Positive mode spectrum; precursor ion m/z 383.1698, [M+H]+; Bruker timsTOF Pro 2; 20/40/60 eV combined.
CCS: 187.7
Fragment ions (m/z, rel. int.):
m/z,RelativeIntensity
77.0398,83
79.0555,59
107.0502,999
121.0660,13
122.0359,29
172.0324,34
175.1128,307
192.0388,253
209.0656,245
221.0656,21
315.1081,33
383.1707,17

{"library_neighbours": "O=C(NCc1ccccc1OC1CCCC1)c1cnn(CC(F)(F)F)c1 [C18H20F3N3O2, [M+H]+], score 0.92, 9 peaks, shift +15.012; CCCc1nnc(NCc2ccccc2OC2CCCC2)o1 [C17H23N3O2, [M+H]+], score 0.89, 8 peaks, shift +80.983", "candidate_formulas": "C18H21F3N4O2 (+2.3 ppm), C17H26ClF3N2O2 (-2.5 ppm), C21H28F2S2 (+6.5 ppm); 96 CHNOPSFCl formulas within 10 ppm", "formula": "C18H21F3N4O2", "groups": "urea, benzene ring, pyrazole, trifluoromethyl", "smiles": "O=C(NCc1ccccc1OC1CCCC1)Nc1ccn(CC(F)(F)F)n1", "name": "1-{[2-(cyclopentyloxy)phenyl]methyl}-3-[1-(2,2,2-trifluoroethyl)-1H-pyrazol-3-yl]urea"}
